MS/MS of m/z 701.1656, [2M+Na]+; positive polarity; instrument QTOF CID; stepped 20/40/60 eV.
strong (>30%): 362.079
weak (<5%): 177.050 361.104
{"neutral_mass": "339.0889", "formula": "C14H17N3O5S", "smiles": "CCOc1ccc(S(=O)(=O)Nc2cn(C)c(=O)n(C)c2=O)cc1"}
